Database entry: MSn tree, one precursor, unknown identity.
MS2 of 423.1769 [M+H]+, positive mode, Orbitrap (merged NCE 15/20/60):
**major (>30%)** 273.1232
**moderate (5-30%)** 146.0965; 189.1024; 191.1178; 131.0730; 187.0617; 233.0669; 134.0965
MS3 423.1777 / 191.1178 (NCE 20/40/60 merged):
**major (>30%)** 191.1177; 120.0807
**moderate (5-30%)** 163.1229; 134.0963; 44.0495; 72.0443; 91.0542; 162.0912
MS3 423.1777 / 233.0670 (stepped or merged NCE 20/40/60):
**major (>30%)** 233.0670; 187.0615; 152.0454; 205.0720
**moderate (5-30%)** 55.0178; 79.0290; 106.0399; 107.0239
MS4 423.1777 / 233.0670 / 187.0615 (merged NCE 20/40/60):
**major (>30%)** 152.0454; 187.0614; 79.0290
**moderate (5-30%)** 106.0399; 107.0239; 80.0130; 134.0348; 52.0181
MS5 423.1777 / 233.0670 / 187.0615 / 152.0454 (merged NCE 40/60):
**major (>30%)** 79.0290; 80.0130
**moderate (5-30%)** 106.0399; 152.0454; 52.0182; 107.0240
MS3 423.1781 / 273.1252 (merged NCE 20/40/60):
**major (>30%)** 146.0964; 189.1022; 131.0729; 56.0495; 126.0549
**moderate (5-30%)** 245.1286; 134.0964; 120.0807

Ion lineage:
C21H23N6O4+, minus C10H8N4O3 gives C11H15N2O+
C21H23N6O4+, minus C11H14N2O gives C10H9N4O3+, minus CH2O2 gives C9H7N4O+
C21H23N6O4+, minus C6H6N4O gives C15H17N2O3+
Elemental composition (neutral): C21H22N6O4. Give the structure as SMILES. Cc1ccc(N2CCN(C(=O)CCC(=O)Nc3ccc4[nH]c(=O)[nH]c4n3)CC2=O)cc1.
